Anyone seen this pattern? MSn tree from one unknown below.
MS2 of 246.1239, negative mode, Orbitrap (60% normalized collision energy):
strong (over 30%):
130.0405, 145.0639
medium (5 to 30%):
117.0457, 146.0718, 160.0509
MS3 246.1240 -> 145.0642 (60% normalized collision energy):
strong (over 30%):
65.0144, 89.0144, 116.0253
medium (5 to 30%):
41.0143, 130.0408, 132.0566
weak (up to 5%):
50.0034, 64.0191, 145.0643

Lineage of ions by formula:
C13H16N3O2- -(C5H9O2)-> C8H7N3-
State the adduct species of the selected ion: [M-H]-
Molecular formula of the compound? C13H17N3O2
Structure, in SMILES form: Cc1cc(C(=O)O)c2c(C)nn(C(C)(C)C)c2n1
